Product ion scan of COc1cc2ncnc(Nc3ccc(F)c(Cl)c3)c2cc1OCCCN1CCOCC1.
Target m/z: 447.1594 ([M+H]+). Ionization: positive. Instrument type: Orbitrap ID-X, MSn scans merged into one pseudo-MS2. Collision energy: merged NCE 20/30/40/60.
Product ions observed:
big peaks [over 30%] at m/z 128.1068 100.0755.
mid-size peaks [5 to 30%] at m/z 70.0650 56.0494.
small peaks [up to 5%] at m/z 447.1604 72.0806.
